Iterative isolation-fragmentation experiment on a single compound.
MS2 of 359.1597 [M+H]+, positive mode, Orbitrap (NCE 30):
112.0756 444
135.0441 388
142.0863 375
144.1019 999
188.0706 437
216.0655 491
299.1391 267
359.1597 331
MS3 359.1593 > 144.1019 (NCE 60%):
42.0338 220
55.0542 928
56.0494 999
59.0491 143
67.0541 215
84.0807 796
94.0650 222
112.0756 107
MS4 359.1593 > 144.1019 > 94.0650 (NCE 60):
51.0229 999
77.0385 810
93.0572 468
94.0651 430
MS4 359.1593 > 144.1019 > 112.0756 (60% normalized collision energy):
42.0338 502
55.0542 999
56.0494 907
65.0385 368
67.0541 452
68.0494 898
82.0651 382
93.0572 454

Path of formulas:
C19H23N2O5+ -(C12H9NO3)-> C7H14NO2+ -(CH6O2)-> C6H8N+
C19H23N2O5+ -(C12H9NO3)-> C7H14NO2+ -(CH4O)-> C6H10NO+
Based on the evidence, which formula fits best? C19H22N2O5. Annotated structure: C1CN(C(=O)Cc2cc(-c3ccc(OC)cc3)on2)CCC1C(=O)OC.
